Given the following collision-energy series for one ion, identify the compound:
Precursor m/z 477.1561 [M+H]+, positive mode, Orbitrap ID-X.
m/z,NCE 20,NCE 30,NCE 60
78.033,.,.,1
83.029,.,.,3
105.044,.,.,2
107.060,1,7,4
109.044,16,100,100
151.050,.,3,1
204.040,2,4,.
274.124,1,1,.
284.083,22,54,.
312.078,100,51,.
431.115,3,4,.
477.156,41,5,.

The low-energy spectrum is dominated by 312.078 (C16H11FN3O3+), the high-energy spectrum by 109.044 (C7H6F+).
{"fragments": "312.078 C16H11FN3O3+; 284.083 C15H11FN3O2+; 109.044 C7H6F+", "formula": "C25H21FN4O5", "smiles": "CCOC(=O)c1ccccc1NC(=O)Cn1c(=O)n(Cc2ccc(F)cc2)c(=O)c2ncccc21"}
